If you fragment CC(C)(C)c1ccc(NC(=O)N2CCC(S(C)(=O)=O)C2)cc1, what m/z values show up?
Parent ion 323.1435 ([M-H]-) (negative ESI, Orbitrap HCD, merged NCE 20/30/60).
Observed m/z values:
BEGIN PEAKS
* m=41.9980 h=7 CNO-
* m=63.9618 h=40 O2S-
* m=78.9853 h=100 CH3O2S-
* m=148.1123 h=7
* m=174.0222 h=5 C6H8NO3S-
* m=323.1423 h=15 C16H23N2O3S-
END PEAKS
